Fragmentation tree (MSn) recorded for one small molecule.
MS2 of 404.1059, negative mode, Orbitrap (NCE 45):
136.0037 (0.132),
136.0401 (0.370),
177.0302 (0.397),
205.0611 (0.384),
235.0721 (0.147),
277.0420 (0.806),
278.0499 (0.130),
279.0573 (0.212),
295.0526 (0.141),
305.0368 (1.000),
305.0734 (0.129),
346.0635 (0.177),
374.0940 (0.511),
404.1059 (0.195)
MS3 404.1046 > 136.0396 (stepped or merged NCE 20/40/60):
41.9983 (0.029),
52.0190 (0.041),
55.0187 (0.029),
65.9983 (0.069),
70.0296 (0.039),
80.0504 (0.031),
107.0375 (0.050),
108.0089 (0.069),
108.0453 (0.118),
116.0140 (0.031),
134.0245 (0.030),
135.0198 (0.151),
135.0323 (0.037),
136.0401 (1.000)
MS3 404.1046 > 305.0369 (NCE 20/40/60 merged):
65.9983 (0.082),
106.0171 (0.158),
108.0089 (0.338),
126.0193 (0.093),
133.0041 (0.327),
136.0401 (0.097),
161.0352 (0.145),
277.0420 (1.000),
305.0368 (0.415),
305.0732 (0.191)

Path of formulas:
C19H16F2N3O5- -(C12H10F2N2O3)-> C7H6NO2-
What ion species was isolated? [M-H]-
Write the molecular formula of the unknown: C19H17F2N3O5
Compound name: Cabotegravir
Structure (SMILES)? CC1COC2Cn3cc(C(=O)NCc4ccc(F)cc4F)c(=O)c(O)c3C(=O)N12
